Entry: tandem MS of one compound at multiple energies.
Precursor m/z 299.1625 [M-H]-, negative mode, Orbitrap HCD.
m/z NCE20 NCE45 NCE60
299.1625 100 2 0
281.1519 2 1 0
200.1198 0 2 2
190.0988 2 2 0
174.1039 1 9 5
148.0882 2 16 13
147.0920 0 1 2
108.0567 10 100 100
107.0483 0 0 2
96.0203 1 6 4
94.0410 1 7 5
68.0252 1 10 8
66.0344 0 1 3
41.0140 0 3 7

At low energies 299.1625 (C15H19N6O-) dominates the spectrum; 108.0567 (C5H6N3-) does so at high energies.
Which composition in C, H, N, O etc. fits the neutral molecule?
C15H20N6O
Enter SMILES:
Cc1cc(NCC2CCC(c3ncn[nH]3)O2)nc(C2CC2)n1
